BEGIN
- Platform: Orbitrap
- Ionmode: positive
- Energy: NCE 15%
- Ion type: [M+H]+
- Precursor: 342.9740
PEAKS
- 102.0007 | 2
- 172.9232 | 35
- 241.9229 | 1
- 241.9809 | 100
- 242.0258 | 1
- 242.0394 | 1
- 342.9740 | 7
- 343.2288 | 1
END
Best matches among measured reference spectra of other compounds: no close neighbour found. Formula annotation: C12H11BrN2O3S. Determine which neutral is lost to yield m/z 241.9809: C3H3NOS. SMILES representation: O=C(c1ccc(Br)o1)N1CCC(Oc2nccs2)C1.
